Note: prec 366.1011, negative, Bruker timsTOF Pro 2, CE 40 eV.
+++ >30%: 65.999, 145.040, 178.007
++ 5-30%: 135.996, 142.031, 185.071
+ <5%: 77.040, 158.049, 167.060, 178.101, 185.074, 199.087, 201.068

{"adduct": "[M-H]-", "formula": "C20H18ClN3O2", "groups": "amide, aniline nitrogen, benzene ring, aryl chloride", "smiles": "C=CCNC(=O)c1ccccc1NCc1ncc(-c2ccccc2Cl)o1", "name": "2-({[5-(2-chlorophenyl)-1,3-oxazol-2-yl]methyl}amino)-N-(prop-2-en-1-yl)benzamide"}
